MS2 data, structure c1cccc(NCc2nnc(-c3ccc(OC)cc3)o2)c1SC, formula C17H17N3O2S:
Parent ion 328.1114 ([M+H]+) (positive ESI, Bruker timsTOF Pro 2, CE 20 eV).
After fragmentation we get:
328.112	107
189.067	248
177.067	266
152.054	999
137.030	93
135.045	119
133.065	53
CCS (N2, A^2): 178.1
